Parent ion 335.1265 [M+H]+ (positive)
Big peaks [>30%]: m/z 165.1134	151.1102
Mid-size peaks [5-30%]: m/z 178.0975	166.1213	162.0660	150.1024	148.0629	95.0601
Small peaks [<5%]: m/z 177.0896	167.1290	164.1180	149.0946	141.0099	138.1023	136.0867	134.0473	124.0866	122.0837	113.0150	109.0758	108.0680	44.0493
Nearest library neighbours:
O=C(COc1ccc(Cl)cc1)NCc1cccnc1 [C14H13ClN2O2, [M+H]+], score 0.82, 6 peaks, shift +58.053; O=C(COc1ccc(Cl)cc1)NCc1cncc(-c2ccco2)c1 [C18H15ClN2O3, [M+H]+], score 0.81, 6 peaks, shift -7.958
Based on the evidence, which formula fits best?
C16H19ClN4O2
Peak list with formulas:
178.0975 C9H12N3O+; 166.1213 C8H14N4+; 165.1134 C8H13N4+; 162.0660 C8H8N3O+; 151.1102 C8H13N3+; 150.1024 C8H12N3+; 108.0680 C6H8N2+; 95.0601 C5H7N2+
What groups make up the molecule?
amide; benzene ring; pyrimidine; aryl chloride
What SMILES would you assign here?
Cc1cc(CNC(=O)COc2ccc(Cl)cc2)nc(N(C)C)n1
Which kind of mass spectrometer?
Orbitrap ID-X
CE:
60% (normalized)
